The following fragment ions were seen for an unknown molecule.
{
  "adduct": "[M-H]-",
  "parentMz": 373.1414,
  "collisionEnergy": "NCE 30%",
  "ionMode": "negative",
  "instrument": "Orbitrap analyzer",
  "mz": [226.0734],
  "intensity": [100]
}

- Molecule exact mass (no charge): 374.1491
- Calculated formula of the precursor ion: C20H17N6O2-
- Annotated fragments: 226.0734 C11H8N5O-
- State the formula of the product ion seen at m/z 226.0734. C11H8N5O-
- what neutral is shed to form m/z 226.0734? C9H9NO
- Which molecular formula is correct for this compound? C20H18N6O2
- Total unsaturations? 15
- Substructures: amide; benzene ring; pyrazole; pyrimidine
- What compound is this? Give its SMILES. NC(=O)CC(Nc1nc2c(cnn2-c2ccccc2)c(=O)[nH]1)c1ccccc1
